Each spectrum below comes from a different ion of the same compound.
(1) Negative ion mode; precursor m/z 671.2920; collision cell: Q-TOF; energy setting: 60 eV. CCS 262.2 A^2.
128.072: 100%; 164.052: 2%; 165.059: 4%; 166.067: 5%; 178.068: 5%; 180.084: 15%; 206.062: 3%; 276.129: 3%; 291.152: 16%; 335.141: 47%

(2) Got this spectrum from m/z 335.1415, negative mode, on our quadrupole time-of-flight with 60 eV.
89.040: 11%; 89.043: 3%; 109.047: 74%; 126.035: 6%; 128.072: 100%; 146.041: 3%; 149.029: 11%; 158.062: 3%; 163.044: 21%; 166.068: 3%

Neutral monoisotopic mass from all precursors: 336.1496 from 671.2920 as [2M-H]-; 336.1488 from 335.1415 as [M-H]-.
- Assigned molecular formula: C17H21FN2O4
- Fragmentation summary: from the [M-H]- precursor, 163.044 C9H6FNO-, 149.029 C8H4FNO-, 128.072 C6H10NO2-, 109.047 C7H6F-, 89.040 C7H5-
- Any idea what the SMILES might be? Cc1cc(F)ccc1C(=O)N(C)CC(=O)N1CCC(C(=O)O)CC1
